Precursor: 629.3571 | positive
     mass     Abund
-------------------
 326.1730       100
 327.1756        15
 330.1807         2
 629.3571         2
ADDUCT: [2M+Na]+
NEUTRAL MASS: 303.1834
FORMULA: C18H25NO3
FRAGMENTS: 326.1730 C18H25NNaO3+
INSTRUMENT: Bruker timsTOF Pro 2
COLLISION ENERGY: 20/40/60 eV combined
CCS: 246.0
